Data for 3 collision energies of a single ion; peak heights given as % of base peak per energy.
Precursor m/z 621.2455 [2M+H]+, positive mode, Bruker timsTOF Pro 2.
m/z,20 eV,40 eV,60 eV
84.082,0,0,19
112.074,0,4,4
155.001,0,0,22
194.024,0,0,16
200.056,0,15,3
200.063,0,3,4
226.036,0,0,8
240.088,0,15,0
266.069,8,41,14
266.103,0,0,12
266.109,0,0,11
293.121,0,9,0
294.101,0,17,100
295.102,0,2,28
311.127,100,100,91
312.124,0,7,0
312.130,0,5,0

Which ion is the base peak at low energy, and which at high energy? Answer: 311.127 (C14H20ClN4O2+) and 294.101 (C14H17ClN3O2+), respectively.
1. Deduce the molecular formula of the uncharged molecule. C14H19ClN4O2
2. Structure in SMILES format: CC1NC(=O)CCC1Nc1ncc(C(=O)N(C)C)cc1Cl
